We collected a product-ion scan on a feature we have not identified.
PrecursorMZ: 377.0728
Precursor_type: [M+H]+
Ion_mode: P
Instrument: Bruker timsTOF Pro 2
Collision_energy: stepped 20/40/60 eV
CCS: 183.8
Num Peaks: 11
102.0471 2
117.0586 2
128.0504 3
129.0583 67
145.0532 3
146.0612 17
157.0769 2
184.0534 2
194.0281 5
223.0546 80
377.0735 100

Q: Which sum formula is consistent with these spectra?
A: C18H17ClN2O3S
Q: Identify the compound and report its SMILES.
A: CN(C(CO)c1ccc(Cl)cc1)S(=O)(=O)c1cccc2cnccc12
